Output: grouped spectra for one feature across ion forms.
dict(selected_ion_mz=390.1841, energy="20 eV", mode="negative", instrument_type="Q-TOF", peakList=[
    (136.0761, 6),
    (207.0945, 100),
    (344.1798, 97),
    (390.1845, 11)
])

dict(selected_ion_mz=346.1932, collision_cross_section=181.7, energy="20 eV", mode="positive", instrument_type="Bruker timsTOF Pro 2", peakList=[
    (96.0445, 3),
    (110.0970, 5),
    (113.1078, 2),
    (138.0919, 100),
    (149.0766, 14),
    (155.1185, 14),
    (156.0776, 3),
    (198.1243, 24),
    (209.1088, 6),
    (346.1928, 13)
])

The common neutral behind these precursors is 345.1859 from 390.1841 as [M+HCOO]-, 345.1859 from 346.1932 as [M+H]+.
{"formula": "C19H24FN3O2", "fragments": "from the [M+HCOO]- precursor, 344.1798 C19H23FN3O2-; 207.0945 C11H12FN2O-; 136.0761 C8H10NO-", "smiles": "c1cc(F)cc(C2(NC(=O)NC3CC(=O)N(C4CC4C)C3)CCC2)c1"}
